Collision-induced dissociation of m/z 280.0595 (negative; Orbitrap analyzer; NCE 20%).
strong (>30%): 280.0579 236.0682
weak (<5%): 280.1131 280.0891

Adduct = [M-H]-
Candidate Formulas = C9H16NO7P (+1.2 ppm), C14H10F3NO2 (+1.5 ppm), C10H12N5O3P (-3.6 ppm); 22 CHNOPSFCl formulas within 5 ppm
Formula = C14H10F3NO2
Precursor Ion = C14H9F3NO2-
Fragments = 236.0682 C13H9F3N-
Neutral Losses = CO2 (carbon dioxide) to 236.0682
Smiles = O=C(O)c1ccc(Nc2ccc(C(F)(F)F)cc2)cc1
Name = 4-((4-(Trifluoromethyl)phenyl)amino)benzoic acid
